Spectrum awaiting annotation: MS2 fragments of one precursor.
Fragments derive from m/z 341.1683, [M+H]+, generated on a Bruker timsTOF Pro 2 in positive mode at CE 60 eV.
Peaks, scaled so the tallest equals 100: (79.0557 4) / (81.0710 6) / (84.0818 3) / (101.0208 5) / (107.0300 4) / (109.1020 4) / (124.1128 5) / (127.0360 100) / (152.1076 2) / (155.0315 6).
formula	C17H22F2N2O3
smiles	O=C(NCCCC1CCCCO1)NC1COc2cc(F)cc(F)c21
